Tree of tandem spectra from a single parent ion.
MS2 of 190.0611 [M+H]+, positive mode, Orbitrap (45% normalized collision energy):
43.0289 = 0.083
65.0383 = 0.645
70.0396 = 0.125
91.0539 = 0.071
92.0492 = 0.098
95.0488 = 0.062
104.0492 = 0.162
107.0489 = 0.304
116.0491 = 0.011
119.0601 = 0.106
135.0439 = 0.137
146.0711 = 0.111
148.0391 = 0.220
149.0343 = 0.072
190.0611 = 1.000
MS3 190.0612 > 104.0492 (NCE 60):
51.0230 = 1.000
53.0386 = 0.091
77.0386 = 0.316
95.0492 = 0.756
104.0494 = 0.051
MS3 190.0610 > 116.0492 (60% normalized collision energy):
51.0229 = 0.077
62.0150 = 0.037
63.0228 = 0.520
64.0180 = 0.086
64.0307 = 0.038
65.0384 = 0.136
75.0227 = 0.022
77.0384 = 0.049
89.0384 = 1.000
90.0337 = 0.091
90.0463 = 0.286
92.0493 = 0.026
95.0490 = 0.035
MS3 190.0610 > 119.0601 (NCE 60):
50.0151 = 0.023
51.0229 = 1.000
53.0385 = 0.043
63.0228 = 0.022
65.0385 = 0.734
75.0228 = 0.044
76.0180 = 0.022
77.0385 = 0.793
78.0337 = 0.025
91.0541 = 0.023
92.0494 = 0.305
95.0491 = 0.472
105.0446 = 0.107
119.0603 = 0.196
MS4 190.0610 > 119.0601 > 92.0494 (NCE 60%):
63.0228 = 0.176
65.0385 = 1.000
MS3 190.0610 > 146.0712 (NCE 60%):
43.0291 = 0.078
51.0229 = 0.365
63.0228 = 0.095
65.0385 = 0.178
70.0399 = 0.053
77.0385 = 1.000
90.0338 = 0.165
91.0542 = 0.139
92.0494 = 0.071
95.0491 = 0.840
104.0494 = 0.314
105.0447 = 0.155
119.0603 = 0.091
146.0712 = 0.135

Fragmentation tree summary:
C9H8N3O2+ -(CO2)-> C8H8N3+
{"formula": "C9H7N3O2", "smiles": "O=C(O)c1ccc(-n2cnnc2)cc1"}
